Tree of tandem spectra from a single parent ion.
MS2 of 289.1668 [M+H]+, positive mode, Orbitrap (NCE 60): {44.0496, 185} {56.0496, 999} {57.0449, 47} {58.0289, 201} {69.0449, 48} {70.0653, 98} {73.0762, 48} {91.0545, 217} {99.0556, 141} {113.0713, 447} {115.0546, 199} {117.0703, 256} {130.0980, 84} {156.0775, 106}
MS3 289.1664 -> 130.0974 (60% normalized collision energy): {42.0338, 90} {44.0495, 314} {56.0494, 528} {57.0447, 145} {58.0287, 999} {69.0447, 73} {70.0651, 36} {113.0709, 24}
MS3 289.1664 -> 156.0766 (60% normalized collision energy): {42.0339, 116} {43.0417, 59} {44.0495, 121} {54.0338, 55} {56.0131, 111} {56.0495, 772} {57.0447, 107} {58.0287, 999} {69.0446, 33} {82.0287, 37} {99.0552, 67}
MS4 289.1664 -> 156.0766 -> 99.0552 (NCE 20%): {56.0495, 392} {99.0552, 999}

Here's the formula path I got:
C15H21N4O2+ -(C10H9NO)-> C5H12N3O+
C15H21N4O2+ -(C9H11N)-> C6H10N3O2+ -(C2H3NO)-> C4H7N2O+
Proposed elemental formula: C15H20N4O2
Structure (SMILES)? CNC(=O)NC1CN(C(=O)NC2CC2c2ccccc2)C1
Record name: 3-[(methylcarbamoyl)amino]-N-[(1R,2S)-2-phenylcyclopropyl]azetidine-1-carboxamide
